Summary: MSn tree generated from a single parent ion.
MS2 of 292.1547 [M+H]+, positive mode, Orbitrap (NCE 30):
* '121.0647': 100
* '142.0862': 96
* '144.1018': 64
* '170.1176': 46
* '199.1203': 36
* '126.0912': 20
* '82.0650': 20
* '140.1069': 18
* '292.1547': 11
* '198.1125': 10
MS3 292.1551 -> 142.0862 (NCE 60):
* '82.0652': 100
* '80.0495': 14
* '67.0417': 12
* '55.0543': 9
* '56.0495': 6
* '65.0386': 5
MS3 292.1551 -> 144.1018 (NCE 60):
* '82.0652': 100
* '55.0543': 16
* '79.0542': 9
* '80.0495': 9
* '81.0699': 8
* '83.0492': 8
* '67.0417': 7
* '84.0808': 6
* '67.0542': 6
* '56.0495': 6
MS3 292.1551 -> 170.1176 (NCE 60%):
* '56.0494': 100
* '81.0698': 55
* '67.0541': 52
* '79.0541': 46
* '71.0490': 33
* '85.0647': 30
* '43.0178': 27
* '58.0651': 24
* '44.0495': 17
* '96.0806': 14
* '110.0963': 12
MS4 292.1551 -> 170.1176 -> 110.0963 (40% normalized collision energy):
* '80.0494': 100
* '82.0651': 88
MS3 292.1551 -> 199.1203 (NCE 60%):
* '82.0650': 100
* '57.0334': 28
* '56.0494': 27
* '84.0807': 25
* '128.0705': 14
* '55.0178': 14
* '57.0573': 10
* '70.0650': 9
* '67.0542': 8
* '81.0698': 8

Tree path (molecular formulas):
C16H22NO4+ -(C9H10O2)-> C7H12NO2+
C16H22NO4+ -(C9H8O2)-> C7H14NO2+
C16H22NO4+ -(C7H6O2)-> C9H16NO2+ -(C2H4O2)-> C7H12N+
C16H22NO4+ -(C6H5O)-> C10H17NO3+
1. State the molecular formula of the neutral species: C16H21NO4
2. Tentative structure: CC(Oc1ccccc1)C(=O)N1CCC(CC(=O)O)CC1
